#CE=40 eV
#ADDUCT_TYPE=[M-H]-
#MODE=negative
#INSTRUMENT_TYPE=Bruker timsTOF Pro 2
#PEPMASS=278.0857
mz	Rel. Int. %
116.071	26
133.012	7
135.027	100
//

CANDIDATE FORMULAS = C14H17NO3S (+0.2 ppm), C12H11F2N5O (-0.7 ppm), C11H16ClF2N3O (-7.2 ppm), C10H13N7OS (+9.8 ppm); 26 CHNOPSFCl formulas within 10 ppm
FORMULA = C14H17NO3S
FRAGMENTS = 135.027 C8H7S-, 133.012 C8H5S-, 116.071 C5H10NO2-
SMILES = c1ccc2c(c1)SCC2C(=O)N(CC)CCC(=O)O
